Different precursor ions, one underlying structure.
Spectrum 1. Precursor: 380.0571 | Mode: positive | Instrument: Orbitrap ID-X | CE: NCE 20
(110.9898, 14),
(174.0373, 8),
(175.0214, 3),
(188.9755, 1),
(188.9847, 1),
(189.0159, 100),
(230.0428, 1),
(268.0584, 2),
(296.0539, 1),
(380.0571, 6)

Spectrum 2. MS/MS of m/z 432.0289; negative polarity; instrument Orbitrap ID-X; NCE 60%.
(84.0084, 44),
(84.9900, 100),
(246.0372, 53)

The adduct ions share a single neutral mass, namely 397.0604 from 380.0571 as [M+H-H2O]+, 397.0595 from 432.0289 as [M+Cl]-.
1. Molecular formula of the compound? C18H14F3NO4S
2. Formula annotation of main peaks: from the [M+Cl]- precursor, 246.0372 C13H6F2NO2-, 84.9900 CF3O-, 84.0084 C3H2NO2-
3. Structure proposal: O=C(NCC(O)c1ccc(-c2cccs2)o1)c1ccc(OC(F)(F)F)cc1
